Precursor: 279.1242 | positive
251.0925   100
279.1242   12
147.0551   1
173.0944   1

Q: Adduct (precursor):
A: [M+H]+
Q: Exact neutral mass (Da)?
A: 278.1168
Q: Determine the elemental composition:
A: C16H14N4O
Q: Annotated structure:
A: C1CCC1(c1ccncc1)c1noc(-c2ccncc2)n1
Q: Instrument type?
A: Orbitrap ID-X
Q: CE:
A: NCE 30%
